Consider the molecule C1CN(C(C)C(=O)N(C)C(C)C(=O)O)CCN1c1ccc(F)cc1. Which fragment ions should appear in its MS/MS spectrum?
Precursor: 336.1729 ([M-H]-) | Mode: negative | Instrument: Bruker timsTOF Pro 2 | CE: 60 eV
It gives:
110.0407 100
102.0571 38
134.0721 15
122.0430 13
113.1096 10
90.0340 9
124.0550 9
84.0467 9
102.0370 8
134.0767 7
136.0586 7
134.0393 6
CCS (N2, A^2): 183.2
